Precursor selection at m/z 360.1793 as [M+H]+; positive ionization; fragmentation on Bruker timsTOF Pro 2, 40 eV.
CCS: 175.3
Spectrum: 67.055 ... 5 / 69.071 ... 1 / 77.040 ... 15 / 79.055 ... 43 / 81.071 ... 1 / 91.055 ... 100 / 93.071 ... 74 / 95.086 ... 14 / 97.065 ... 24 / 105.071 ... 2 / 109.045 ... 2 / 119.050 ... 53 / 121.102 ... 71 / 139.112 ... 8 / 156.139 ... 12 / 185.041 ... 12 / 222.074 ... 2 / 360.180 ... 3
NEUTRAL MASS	359.1708
PRECURSOR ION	C18H25F3NO3+
FRAGMENTS	185.041 C9H7F2O2+, 156.139 C9H18NO+, 139.112 C9H15O+, 121.102 C9H13+, 119.050 C8H7O+, 97.065 C6H9O+, 95.086 C7H11+, 67.055 C5H7+
FORMULA	C18H24F3NO3
RDBE	6
GROUPS	alcohol, secondary amine, benzene ring, trifluoromethyl
SMILES	OCC(NC1CCC2(CCCO2)CC1)c1ccccc1OC(F)(F)F
